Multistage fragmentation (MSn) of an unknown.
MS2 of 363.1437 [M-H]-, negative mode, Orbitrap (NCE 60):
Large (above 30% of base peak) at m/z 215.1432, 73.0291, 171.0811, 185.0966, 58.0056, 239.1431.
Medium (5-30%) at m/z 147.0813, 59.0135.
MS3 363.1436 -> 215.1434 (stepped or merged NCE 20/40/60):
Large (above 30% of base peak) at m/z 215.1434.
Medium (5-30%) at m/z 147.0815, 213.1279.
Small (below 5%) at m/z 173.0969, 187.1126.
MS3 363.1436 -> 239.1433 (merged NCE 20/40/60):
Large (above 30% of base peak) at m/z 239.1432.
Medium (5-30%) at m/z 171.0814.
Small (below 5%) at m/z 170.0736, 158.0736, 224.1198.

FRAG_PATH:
C19H23O7- -(C4H4O6)-> C15H19O-
C19H23O7- -(C2H4O6)-> C17H19O-
{"formula": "C19H24O7", "class": "Diterpenoids", "smiles": "C=C1CC23CC1CCC2C12OC(=O)C(C)(C(O)C(O)C1O)C2C3C(=O)O", "name": "Gibberellin A79"}
